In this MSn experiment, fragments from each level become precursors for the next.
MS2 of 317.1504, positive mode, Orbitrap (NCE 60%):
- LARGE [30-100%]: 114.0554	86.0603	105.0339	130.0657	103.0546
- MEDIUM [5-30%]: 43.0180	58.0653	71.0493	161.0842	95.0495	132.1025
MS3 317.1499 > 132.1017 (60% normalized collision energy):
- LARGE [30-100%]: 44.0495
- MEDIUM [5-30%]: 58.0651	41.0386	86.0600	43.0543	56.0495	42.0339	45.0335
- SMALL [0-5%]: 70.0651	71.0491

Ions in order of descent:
C17H21N2O4+ -(C11H7NO2)-> C6H14NO2+
Adduct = [M+H]+
Formula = C17H20N2O4
Smiles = O=C(Cc1cc(-c2ccccc2)on1)N1CCOCC1CCO
